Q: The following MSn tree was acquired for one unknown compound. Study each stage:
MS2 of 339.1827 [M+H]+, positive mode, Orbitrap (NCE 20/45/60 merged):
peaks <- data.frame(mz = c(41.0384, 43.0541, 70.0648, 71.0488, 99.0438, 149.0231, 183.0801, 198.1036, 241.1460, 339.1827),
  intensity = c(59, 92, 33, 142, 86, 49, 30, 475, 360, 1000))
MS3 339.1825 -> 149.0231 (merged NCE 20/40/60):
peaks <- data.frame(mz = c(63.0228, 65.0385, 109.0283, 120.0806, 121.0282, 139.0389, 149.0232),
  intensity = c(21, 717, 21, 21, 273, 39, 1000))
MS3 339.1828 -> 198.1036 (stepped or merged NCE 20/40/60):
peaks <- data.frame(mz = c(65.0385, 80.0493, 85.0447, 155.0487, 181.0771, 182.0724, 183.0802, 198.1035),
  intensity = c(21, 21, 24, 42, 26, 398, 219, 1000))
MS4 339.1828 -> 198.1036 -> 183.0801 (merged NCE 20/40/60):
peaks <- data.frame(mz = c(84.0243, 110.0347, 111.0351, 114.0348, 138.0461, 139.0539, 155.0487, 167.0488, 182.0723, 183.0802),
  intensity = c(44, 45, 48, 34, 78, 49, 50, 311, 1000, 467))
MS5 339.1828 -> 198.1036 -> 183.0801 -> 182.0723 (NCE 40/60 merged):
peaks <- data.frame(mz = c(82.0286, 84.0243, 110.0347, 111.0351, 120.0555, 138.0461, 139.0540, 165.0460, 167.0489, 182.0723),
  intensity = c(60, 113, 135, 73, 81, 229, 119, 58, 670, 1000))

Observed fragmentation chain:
C16H24FN4O3+ -(C7H11NO2)-> C9H13FN3O+ -(CH3)-> C8H10FN3O+ -(H)-> C8H9FN3O+
1. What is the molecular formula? C16H23FN4O3
2. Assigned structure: CC(C)c1nc(N2CCN(C(=O)C3CCOC3)CC2)[nH]c(=O)c1F
